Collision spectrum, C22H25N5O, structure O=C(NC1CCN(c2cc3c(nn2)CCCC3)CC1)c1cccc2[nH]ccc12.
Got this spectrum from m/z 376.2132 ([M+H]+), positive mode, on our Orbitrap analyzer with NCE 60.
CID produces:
MZ: 134.0600 144.0443 162.1026 216.1497 233.1762
relative abundance: 13 100 15 9 6
annotation: - [C9H6NO+] [C9H12N3+] [C13H18N3+] [C13H21N4+]
